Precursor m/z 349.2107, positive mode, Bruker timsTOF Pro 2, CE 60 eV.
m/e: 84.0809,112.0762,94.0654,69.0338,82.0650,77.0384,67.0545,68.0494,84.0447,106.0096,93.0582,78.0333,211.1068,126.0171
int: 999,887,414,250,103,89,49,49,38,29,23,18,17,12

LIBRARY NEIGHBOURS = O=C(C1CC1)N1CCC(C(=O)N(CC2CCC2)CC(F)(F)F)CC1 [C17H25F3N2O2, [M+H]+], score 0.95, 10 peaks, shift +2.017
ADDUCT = [M+H]+
NEUTRAL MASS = 348.2025
FORMULA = C17H27F3N2O2
RDBE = 4
SMILES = O=C(C1CCN(C(=O)C2CC2)CC1)N(CC(F)(F)F)C(C)C(C)C
